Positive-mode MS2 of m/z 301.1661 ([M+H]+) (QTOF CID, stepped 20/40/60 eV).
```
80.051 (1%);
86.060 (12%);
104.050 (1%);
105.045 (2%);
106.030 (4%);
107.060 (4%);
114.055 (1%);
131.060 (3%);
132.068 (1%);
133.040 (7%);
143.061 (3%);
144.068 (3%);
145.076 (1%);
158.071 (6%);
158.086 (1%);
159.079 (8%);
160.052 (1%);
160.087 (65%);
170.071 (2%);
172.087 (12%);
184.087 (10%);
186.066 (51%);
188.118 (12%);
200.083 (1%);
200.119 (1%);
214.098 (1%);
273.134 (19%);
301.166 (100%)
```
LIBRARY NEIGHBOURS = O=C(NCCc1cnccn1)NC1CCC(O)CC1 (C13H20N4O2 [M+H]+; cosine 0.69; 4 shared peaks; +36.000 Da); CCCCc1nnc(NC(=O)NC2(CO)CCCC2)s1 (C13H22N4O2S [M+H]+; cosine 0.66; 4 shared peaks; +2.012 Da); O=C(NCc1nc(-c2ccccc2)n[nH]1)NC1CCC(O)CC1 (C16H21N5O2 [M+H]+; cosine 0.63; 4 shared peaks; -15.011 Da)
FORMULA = C16H20N4O2
NAME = N-(2-cyclobutyl-1H-1,3-benzodiazol-5-yl)morpholine-2-carboxamide
SMILES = O=C(Nc1ccc2[nH]c(C3CCC3)nc2c1)C1CNCCO1
